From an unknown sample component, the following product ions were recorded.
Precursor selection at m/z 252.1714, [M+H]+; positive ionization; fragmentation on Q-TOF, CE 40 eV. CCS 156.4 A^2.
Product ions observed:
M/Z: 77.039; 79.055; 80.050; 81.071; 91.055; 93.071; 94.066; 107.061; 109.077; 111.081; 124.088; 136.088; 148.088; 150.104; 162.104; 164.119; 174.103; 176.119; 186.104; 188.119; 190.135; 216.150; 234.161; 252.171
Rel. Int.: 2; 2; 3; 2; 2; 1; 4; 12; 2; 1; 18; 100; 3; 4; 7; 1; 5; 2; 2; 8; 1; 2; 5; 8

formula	C13H21N3O2
smiles	Cc1cnc(NCC(CO)C2CCOC2)nc1C
